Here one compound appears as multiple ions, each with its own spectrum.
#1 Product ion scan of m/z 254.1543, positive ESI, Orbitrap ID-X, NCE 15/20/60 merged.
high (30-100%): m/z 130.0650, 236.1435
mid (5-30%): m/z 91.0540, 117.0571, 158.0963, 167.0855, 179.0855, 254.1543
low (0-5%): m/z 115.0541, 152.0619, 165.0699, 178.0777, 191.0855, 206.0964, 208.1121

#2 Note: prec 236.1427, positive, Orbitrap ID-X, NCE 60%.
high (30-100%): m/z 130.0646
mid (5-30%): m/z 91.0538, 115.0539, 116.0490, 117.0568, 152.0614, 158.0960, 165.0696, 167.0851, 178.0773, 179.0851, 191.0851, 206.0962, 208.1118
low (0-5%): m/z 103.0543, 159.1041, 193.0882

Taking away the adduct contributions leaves 253.1470 from 254.1543 as [M+H]+, 253.1460 from 236.1427 as [M+H-H2O]+.
Formula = C17H19NO
Fragments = from the [M+H-H2O]+ precursor, 179.0851 C14H11+; 167.0851 C13H11+; 130.0646 C9H8N+; 117.0568 C8H7N+; 91.0538 C7H7+
Smiles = OC(c1ccccc1)(c1ccccc1)C1CCCN1
